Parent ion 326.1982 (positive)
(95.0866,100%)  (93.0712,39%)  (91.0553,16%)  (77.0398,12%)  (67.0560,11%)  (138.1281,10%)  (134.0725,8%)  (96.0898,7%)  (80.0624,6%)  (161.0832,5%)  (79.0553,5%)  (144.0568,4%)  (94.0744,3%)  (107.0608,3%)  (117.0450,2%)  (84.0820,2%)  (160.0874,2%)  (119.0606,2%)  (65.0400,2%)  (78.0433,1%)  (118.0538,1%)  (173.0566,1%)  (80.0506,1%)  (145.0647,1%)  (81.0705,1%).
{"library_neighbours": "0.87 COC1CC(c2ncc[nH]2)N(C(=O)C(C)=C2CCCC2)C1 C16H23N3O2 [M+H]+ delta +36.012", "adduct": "[M+H]+", "formula": "C18H23N5O", "diagnostic_ions": "77.0398 = phenyl", "smiles": "CC(NCC1CC=CCC1)C(=O)Nc1ccc(-n2cncn2)cc1", "instrument": "Bruker timsTOF Pro 2", "collision_energy": "60 eV", "ccs": "192.7"}
